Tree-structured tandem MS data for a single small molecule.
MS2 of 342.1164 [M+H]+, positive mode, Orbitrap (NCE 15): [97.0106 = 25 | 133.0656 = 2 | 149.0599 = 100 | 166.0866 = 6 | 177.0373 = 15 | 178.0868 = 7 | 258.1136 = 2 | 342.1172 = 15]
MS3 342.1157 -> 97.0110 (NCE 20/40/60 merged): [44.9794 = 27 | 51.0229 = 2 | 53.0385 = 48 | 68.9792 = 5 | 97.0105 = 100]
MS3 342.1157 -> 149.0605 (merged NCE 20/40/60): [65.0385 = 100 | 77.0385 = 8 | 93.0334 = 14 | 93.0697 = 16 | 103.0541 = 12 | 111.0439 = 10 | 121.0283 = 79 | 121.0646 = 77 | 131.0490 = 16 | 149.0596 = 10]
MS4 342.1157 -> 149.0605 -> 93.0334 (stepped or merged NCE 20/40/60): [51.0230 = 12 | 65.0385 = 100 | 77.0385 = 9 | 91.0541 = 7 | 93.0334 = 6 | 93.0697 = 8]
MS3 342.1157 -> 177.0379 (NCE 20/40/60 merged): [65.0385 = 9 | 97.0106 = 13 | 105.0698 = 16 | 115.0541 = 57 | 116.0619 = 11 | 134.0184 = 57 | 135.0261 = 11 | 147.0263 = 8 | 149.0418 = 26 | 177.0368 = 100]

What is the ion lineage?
C19H20NO3S+ -(C14H15NO3)-> C5H5S+
C19H20NO3S+ -(C10H11NOS)-> C9H9O2+ -(C3H4O)-> C6H5O+
C19H20NO3S+ -(C9H11NO2)-> C10H9OS+
{"formula": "C19H19NO3S", "smiles": "CCOc1ccccc1C(=O)N(Cc1ccoc1)Cc1cccs1"}
